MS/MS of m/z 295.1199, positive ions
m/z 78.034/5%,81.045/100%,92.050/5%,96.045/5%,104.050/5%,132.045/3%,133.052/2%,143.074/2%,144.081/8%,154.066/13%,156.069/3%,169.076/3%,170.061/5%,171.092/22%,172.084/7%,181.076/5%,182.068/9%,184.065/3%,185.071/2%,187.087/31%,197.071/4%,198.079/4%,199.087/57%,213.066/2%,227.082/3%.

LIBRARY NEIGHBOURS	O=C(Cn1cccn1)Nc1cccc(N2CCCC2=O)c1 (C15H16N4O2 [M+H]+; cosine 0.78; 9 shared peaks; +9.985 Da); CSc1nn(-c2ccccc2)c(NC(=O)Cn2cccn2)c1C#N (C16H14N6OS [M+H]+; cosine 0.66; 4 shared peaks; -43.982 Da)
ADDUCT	[M+H]+
CANDIDATE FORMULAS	C13H15FN4O3 (-0.7 ppm), C16H14N4O2 (+3.2 ppm), C12H20ClFN2O3 (-6.9 ppm), C14H24Cl2O2 (-9.2 ppm); 33 CHNOPSFCl formulas within 10 ppm
FORMULA	C16H14N4O2
FRAGMENTS	199.087 C12H11N2O+, 187.087 C11H11N2O+, 171.092 C11H11N2+, 154.066 C11H8N+, 81.045 C4H5N2+
SMILES	O=C(Cn1cccn1)Nc1cccc(Oc2ccccn2)c1
NAME	2-(1H-pyrazol-1-yl)-N-[3-(pyridin-2-yloxy)phenyl]acetamide
INSTRUMENT	Bruker timsTOF Pro 2
COLLISION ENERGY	40 eV
